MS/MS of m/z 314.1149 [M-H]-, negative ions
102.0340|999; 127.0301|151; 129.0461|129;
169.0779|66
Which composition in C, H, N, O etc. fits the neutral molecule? C16H17N3O4
Ion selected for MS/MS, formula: C16H16N3O4-
What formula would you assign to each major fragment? 129.0461 C8H5N2-; 127.0301 C8H3N2-; 102.0340 C7H4N-
Which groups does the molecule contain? carboxylic acid; amide; benzene ring
Write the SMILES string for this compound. O=C(O)CC1(NC(=O)c2cnc3ccccc3n2)CCOCC1
MS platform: Bruker timsTOF Pro 2
Collision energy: 60 eV
Collision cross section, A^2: 178.9
